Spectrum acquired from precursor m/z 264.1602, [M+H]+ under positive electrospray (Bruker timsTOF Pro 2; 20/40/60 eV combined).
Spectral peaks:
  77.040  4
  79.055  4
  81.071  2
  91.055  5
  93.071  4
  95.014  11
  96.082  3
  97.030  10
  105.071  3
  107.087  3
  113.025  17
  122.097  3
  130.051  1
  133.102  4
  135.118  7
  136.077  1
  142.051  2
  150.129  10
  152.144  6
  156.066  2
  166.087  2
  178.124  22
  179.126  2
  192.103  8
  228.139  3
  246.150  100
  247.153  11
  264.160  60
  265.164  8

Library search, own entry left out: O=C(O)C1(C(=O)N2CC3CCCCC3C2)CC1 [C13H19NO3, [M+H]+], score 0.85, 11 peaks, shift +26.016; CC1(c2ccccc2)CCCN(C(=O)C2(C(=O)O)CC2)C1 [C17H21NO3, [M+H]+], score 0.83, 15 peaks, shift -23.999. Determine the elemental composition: C15H21NO3. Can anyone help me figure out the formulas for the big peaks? 246.150 C15H20NO2+, 178.124 C11H16NO+, 113.025 C5H5O3+. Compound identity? 1-{2-azaspiro[5.5]undec-8-ene-2-carbonyl}cyclopropane-1-carboxylic acid. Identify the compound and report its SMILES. O=C(O)C1(C(=O)N2CCCC3(CC=CCC3)C2)CC1.
